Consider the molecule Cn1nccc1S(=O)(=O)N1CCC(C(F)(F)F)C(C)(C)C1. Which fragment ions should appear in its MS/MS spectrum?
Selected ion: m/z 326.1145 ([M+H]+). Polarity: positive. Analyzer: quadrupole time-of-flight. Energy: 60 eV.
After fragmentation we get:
abundant (>30%): 81.0451 [C4H5N2+], 82.0525 [C4H6N2+], 83.0604 [C4H7N2+]
less abundant (5-30%): 77.0390, 84.0802 [C5H10N+], 91.0359 [C4H5F2+], 91.0547 [C7H7+], 93.0700 [C7H9+], 95.0290, 96.0809 [C6H10N+], 97.0454, 103.0358 [C5H5F2+], 109.0451, 111.0612, 140.0884, 164.0696, 166.0844 [C7H11F3N+]
low abundance (<5%): 79.0538 [C6H7+], 146.0792 [C7H10F2N+], 180.0995 [C8H13F3N+]
Collision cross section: 169.2
